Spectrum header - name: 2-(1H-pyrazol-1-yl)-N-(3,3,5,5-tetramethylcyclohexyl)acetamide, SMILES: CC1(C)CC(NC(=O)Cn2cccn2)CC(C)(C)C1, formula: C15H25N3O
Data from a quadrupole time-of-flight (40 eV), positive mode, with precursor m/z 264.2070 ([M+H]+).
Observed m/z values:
MAJOR (>30%):
81.0450, 83.0858
MODERATE (5-30%):
69.0703, 97.1019, 109.0405, 126.0668
MINOR (<5%):
69.0448
Collision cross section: 171.9
